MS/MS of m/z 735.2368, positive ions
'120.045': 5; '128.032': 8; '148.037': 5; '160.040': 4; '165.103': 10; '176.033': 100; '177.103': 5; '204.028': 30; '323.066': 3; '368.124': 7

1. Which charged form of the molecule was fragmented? [2M+H]+
2. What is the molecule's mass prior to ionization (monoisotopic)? 367.1144
3. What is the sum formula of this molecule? C17H16F3N3O3
4. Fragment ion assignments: 177.103 C10H13N2O+
5. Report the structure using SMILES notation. c1cc(NC(=O)COc2cccc(C(F)(F)F)n2)ccc1C(=O)N(C)C
6. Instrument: Bruker timsTOF Pro 2
7. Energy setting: 60 eV
8. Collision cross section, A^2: 250.4
